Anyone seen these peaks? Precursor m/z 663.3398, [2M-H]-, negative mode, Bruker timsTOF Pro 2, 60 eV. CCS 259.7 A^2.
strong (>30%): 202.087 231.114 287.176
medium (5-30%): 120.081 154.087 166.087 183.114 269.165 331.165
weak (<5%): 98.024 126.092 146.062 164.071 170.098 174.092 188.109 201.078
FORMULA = C18H24N2O4
PRECURSOR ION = C36H47N4O8-
FRAGMENTS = 287.176 C17H23N2O2-; 231.114 C13H15N2O2-; 202.087 C12H12NO2-
SMILES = Cc1cc(C)c(C(=O)O)cc1NC(=O)C1CC(=O)N(CC(C)C)C1
